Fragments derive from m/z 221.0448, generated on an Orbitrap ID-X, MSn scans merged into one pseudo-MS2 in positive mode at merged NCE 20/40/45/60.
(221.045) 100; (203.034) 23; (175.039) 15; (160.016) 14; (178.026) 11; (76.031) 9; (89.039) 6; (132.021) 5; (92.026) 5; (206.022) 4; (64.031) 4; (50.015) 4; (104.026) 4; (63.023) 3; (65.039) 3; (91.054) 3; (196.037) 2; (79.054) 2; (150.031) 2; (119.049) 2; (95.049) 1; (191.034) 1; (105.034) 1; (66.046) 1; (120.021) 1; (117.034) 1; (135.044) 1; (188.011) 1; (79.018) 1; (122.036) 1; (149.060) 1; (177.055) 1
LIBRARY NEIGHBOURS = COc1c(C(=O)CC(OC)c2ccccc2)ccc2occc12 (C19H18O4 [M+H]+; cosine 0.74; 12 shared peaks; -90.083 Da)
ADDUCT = [M+H-H2O]+
NEUTRAL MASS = 238.0477
FORMULA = C11H10O6
GROUPS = carboxylic acid; lactone; phenol; methoxy; benzene ring
SMILES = COc1cc2c(c(O)c1C(=O)O)C(=O)OCC2
